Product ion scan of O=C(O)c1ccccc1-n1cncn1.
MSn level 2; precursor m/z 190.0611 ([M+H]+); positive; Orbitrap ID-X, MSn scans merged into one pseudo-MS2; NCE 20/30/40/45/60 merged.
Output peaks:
• 90.034; 100%
• 145.040; 82%
• 172.051; 79%
• 64.018; 63%
• 190.061; 55%
• 117.045; 31%
• 63.023; 27%
• 135.055; 26%
• 80.049; 10%
• 107.060; 9%
• 81.033; 9%
• 65.038; 6%
